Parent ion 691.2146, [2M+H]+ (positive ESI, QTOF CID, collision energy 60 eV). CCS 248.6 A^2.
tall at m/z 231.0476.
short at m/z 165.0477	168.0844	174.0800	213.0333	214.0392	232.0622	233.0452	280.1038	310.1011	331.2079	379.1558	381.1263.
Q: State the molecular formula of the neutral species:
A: C18H19NO4S
Q: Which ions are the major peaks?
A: 231.0476 C13H11O2S+
Q: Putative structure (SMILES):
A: COc1ccc(-c2cc(C(=O)N3CCCC3C(=O)O)sc2C)cc1
